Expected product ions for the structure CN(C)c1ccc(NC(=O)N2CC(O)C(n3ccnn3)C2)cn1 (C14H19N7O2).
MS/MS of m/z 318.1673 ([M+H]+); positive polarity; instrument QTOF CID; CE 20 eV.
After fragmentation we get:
86.061 → 5,
155.094 → 3,
164.083 → 90,
233.140 → 7,
318.168 → 100
Collision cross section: 176.7
